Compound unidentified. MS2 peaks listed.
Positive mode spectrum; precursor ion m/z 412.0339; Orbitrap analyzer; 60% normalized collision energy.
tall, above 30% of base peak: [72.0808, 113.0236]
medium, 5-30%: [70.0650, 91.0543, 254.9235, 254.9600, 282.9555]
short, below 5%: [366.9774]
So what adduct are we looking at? [M+H]+
So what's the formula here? C16H18BrN3O3S
Calculate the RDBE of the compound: 9
Elucidated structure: CN(C)CCN(C(=O)C1=COCCO1)c1nc2ccc(Br)cc2s1
